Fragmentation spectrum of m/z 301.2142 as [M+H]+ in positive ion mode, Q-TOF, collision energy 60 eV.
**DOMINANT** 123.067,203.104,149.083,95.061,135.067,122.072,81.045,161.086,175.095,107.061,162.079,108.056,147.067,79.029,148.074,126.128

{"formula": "C16H24N6", "smiles": "c1c(N2CCC(C(C)C)CC2)ncnc1-n1nc(C)cc1N", "name": "3-methyl-1-{6-[4-(propan-2-yl)piperidin-1-yl]pyrimidin-4-yl}-1H-pyrazol-5-amine"}
